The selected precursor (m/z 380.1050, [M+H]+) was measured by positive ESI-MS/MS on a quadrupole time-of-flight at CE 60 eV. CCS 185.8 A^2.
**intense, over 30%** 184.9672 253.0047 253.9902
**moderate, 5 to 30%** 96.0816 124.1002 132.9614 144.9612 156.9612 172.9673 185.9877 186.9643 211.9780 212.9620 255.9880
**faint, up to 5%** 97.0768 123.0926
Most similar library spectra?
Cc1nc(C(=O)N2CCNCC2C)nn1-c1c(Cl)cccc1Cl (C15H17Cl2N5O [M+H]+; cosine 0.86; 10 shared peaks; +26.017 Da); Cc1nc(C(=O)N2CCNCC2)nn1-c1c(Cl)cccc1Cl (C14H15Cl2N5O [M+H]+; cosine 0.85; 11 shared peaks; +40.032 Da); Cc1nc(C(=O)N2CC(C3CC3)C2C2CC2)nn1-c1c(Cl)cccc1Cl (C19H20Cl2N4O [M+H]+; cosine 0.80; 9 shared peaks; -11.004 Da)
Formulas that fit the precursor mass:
C8H17F4N9S2 (-1.9 ppm), C17H19Cl2N5O (+2.8 ppm), C8H14F5N9OS (+4.0 ppm), C25H14FNO2 (-8.3 ppm); 141 CHNOPSFCl formulas within 10 ppm
Which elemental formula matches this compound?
C17H19Cl2N5O
Annotate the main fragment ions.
253.9902 C10H6Cl2N3O+, 253.0047 C10H7Cl2N4+, 211.9780 C8H4Cl2N3+, 144.9612 C6H3Cl2+, 124.1002 C7H12N2+
Which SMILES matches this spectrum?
Cc1nc(C(=O)N2CCN3CCCC3C2)nn1-c1c(Cl)cccc1Cl
What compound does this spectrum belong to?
1-(2,6-dichlorophenyl)-5-methyl-3-{octahydropyrrolo[1,2-a]pyrazine-2-carbonyl}-1H-1,2,4-triazole
